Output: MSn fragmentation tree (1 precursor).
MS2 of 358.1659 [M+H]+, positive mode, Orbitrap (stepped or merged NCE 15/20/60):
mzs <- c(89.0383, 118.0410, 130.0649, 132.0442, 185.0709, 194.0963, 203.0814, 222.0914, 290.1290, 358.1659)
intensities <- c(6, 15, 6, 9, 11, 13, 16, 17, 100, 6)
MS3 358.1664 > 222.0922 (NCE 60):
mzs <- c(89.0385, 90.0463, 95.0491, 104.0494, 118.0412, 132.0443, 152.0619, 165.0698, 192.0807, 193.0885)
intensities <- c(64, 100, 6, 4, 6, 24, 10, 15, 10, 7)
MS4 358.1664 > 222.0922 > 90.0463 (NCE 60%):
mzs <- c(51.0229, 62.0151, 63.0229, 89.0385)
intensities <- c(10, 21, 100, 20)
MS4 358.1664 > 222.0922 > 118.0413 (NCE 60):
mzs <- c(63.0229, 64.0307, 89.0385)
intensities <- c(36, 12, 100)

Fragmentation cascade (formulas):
C21H20N5O+ -(C6H8N4)-> C15H12NO+ -(C8H6NO)-> C7H6+
C21H20N5O+ -(C6H8N4)-> C15H12NO+ -(C7H6N)-> C8H6O+
What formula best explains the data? C21H19N5O
Putative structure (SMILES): O=C(Nc1ccc(Cn2ccnc2)cc1)c1cccc(Cn2ccnc2)c1
